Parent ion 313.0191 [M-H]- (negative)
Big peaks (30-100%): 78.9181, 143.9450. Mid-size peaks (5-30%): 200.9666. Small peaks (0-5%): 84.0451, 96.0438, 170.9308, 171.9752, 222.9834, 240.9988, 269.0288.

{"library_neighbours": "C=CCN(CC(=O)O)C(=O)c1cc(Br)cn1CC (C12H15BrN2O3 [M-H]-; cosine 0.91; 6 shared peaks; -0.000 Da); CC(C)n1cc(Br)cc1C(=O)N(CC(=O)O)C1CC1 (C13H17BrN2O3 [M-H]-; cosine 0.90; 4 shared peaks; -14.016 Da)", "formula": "C12H15BrN2O3", "fragments": "200.9666 C6H6BrN2O-; 171.9752 C6H7BrN-; 143.9450 C4H3BrN-; 84.0451 C4H6NO-; 78.9181 Br-", "smiles": "CCn1cc(Br)cc1C(=O)N(CC(=O)O)C1CC1", "instrument": "Bruker timsTOF Pro 2", "collision_energy": "40 eV", "ccs": "249.1"}
